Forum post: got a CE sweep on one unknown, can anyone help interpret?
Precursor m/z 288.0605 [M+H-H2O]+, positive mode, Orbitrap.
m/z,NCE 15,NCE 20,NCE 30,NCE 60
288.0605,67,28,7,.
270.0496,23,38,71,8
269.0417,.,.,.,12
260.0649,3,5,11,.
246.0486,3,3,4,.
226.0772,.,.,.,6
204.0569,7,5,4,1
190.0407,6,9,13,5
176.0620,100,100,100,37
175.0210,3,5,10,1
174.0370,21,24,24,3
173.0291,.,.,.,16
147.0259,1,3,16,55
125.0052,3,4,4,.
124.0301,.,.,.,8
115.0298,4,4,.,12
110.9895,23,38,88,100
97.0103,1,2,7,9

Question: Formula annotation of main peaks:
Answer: 270.0496 C14H9FN3S+; 269.0417 C14H8FN3S+; 260.0649 C13H11FN3S+; 176.0620 C9H7FN3+; 174.0370 C10H8NS+; 173.0291 C10H7NS+; 147.0259 C9H7S+
Question: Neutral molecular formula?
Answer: C14H12FN3O2S
Question: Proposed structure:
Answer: OC(CNc1ncc(F)cn1)c1ccc(-c2cccs2)o1
Question: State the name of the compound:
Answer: 2-[(5-fluoropyrimidin-2-yl)amino]-1-[5-(thiophen-2-yl)furan-2-yl]ethan-1-ol
